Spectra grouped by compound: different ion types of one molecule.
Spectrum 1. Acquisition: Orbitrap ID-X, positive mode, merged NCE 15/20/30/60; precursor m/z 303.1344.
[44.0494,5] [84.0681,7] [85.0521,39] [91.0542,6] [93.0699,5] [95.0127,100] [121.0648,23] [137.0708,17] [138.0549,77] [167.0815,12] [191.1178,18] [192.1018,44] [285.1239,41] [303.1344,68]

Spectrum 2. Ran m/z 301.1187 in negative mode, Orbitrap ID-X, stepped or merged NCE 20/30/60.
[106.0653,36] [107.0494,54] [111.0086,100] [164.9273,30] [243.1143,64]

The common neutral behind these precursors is 302.1271 from 303.1344 as [M+H]+; 302.1260 from 301.1187 as [M-H]-.
formula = C16H18N2O4
fragments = from the [M-H]- precursor, 243.1143 C14H15N2O2-, 107.0494 C7H7O-
smiles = Cc1ccc(OCC(=O)NCCNC(=O)c2ccco2)cc1
